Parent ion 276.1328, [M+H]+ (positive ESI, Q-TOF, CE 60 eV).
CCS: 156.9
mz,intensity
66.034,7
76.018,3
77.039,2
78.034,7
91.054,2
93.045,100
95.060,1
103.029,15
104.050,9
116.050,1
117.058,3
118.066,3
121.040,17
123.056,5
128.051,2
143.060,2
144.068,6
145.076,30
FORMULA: C12H16F3N3O
GROUPS: amide; aniline nitrogen; pyridine; trifluoromethyl
SMILES: c1(C(=O)N(C)CC(F)(F)F)cccnc1NC(C)C
